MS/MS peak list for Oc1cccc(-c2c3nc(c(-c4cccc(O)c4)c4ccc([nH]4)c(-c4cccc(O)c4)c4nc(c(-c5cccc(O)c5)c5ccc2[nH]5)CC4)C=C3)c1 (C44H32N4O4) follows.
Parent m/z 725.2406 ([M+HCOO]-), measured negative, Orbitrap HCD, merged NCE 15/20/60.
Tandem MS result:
m/z,RA
66.0347,6
132.0455,19
158.0615,9
168.0456,8
170.0619,5
172.0778,5
182.0614,7
208.0774,5
233.0728,9
274.0878,6
337.0987,12
338.1073,6
339.1152,11
402.1265,5
679.2319,100
